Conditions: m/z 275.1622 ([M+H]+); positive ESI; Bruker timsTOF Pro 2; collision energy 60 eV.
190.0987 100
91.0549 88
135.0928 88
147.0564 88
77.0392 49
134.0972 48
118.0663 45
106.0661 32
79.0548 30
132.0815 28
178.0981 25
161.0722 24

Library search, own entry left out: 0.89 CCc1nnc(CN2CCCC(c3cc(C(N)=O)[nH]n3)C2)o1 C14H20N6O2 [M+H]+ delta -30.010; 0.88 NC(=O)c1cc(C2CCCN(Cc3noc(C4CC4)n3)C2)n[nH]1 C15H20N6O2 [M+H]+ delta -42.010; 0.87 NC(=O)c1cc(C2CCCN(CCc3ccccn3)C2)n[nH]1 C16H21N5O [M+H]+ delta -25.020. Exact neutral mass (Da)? 274.1542. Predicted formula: C13H18N6O. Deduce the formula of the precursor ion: C13H19N6O+. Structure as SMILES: C1CCN(Cc2ncc[nH]2)CC1c1cc(C(N)=O)[nH]n1. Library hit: 3-{1-[(1H-imidazol-2-yl)methyl]piperidin-3-yl}-1H-pyrazole-5-carboxamide.
